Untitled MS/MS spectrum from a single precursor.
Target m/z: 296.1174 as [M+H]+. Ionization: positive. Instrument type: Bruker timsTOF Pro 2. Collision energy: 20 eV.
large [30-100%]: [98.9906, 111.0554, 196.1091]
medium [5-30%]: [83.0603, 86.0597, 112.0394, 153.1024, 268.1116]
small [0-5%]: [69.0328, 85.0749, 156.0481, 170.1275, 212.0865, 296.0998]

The [M+H]+ assignment implies a neutral mass of 296.1174 - 1.0073 = 295.1101 Da.
formula_candidates=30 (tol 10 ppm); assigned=C12H17N5O2S; error=-0.6 ppm; rdbe=7
So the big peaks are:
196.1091 C9H14N3O2+, loss of C3H4N2S
153.1024 C8H13N2O+, loss of C4H5N3OS
111.0554 C5H7N2O+, loss of C7H11N3OS
86.0597 C4H8NO+, loss of C8H10N4OS
85.0749 C4H9N2+, loss of C8H9N3O2S
83.0603 C4H7N2+, loss of C8H11N3O2S
This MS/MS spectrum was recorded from Cc1nnsc1C(=O)NCCCc1nc(C(C)C)no1, which has the formula C12H17N5O2S.
